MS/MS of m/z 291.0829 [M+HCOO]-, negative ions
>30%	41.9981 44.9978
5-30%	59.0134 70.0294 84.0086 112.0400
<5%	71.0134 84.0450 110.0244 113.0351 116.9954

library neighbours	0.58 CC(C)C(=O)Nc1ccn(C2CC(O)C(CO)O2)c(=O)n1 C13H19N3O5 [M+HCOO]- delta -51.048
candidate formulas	C7H16F2N2O3S (-1.1 ppm), C11H19O2PS (+1.5 ppm), C9H14N2O6 (-2.0 ppm), C7H14ClF3N4 (-4.9 ppm); 11 CHNOPSFCl formulas within 5 ppm
formula	C9H14N2O6
fragments	113.0351 C4H5N2O2-, 112.0400 C5H6NO2-, 110.0244 C5H4NO2-, 84.0086 C3H2NO2-, 71.0134 C3H3O2-, 70.0294 C3H4NO-, 59.0134 C2H3O2-, 41.9981 CNO-
groups	imide, alcohol, urea
name	5,6-Dihydrouridine
smiles	O=C1CCN(C2OC(CO)C(O)C2O)C(=O)N1
instrument	Orbitrap ID-X
collision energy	NCE 60%
